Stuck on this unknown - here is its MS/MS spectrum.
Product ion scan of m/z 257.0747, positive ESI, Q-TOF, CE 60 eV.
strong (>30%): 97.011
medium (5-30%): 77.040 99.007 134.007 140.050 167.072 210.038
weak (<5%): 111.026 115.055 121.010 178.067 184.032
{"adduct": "[M+H]+", "formula": "C14H12N2OS", "smiles": "N#Cc1ccccc1NC(=O)CCc1ccsc1"}
